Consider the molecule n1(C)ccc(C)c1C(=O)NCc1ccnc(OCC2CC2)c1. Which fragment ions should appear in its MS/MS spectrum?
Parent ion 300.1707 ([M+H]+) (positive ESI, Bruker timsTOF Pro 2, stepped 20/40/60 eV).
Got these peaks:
80.0509:8 [C5H6N+]
81.0585:9 [C5H7N+]
96.0819:56 [C6H10N+]
108.0819:8 [C7H10N+]
122.0610:26 [C7H8NO+]
151.0511:11 [C7H7N2O2+]
246.1245:100 [C13H16N3O2+]
300.1716:14 [C17H22N3O2+]
Collision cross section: 175.3
